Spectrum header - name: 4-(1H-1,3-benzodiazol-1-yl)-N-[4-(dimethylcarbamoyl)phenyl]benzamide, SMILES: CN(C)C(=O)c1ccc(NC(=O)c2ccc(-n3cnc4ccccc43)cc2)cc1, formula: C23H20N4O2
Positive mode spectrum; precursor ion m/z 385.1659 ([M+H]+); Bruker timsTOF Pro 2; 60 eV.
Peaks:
72.045 86
121.030 24
166.066 169
192.069 212
193.077 999
221.072 707
284.118 25
312.113 84
Collision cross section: 192.3
